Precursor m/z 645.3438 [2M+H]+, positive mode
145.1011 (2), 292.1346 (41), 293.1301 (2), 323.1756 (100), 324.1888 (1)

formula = C20H22N2O2
precursor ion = C40H45N4O4+
fragments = 323.1756 C20H23N2O2+; 292.1346 C19H18NO2+
smiles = CNC(=O)c1cccc(NC(=O)C2(C)CCCc3ccccc32)c1
instrument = Bruker timsTOF Pro 2
collision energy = 40 eV
ccs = 250.2
